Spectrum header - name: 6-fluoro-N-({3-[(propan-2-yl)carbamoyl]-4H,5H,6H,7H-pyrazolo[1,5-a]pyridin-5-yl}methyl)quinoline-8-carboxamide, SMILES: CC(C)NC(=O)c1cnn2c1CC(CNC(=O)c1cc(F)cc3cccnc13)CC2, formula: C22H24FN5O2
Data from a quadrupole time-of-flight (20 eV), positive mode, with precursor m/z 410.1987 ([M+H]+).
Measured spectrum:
0-5%	173.0515 [C10H6FN2+]; 325.1479 [C18H18FN4O+]
5-30%	179.0822
30-100%	351.1261 [C19H16FN4O2+]; 410.2001 [C22H25FN5O2+]
Collision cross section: 195.6
